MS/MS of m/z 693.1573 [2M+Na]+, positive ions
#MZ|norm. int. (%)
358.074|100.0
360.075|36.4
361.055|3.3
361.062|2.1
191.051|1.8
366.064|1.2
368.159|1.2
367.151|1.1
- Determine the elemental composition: C16H15ClFN3O2
- Which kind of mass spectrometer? Bruker timsTOF Pro 2
- Energy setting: 20 eV
- Collision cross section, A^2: 240.6
